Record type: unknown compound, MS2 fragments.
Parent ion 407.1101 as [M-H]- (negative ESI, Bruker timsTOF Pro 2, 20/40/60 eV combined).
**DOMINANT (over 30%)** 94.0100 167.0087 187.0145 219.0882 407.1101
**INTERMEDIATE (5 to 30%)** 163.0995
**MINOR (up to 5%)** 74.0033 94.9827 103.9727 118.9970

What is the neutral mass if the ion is [M-H]-? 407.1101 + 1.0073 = 408.1174 Da.
204 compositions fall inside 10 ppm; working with C17H18F2N6O2S (-1.5 ppm; RDBE 11).
Explained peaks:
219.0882 C10H11N4O2-, loss of C7H6F2N2S
187.0145 C7H5F2N2S-, loss of C10H12N4O2
167.0087 C7H4FN2S-, loss of C10H13FN4O2
74.0033 C5N-, loss of C12H17F2N5O2S
Cleavage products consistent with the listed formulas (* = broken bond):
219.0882 *C(=O)NC1CCN(c2cc(C)nn2C)C1=O
187.0145 *c1cc2c(C(F)F)nn(C)c2s1
Verdict: Cc1cc(N2CCC(NC(=O)c3cc4c(C(F)F)nn(C)c4s3)C2=O)n(C)n1 (formula C17H18F2N6O2S).
